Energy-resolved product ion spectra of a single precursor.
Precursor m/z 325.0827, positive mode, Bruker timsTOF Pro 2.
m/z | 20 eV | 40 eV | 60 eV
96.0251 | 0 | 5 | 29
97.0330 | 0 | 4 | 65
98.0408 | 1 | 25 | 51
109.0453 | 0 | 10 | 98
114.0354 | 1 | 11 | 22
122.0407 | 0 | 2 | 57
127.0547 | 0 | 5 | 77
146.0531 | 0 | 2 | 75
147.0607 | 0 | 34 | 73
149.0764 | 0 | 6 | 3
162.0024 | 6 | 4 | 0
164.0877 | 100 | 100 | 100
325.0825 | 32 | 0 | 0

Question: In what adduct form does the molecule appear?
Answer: [M+H]+
Question: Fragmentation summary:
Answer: 147.0607 C10H8F+; 146.0531 C10H7F+; 127.0547 C10H7+; 109.0453 C7H6F+
Question: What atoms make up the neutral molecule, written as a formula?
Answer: C15H14F2N2O2S
Question: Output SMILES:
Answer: O=S(=O)(c1cncc(F)c1)N1CCCC1c1cccc(F)c1
Question: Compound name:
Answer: 3-fluoro-5-{[2-(3-fluorophenyl)pyrrolidin-1-yl]sulfonyl}pyridine
